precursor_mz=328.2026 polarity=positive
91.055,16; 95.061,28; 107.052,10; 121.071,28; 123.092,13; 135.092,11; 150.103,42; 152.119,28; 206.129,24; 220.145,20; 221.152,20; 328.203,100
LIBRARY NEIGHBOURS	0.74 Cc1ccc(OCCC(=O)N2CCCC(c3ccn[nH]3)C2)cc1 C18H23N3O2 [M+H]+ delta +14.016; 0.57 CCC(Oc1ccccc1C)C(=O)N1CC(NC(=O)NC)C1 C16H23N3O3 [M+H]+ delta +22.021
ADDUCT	[M+H]+
NEUTRAL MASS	327.1947
FORMULA	C19H25N3O2
PRECURSOR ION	C19H26N3O2+
NAME	1-[3-(1H-imidazol-2-yl)piperidin-1-yl]-2-(2-methylphenoxy)butan-1-one
SMILES	CCC(Oc1ccccc1C)C(=O)N1CCCC(c2ncc[nH]2)C1
INSTRUMENT	Bruker timsTOF Pro 2
COLLISION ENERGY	stepped 20/40/60 eV
CCS	176.8
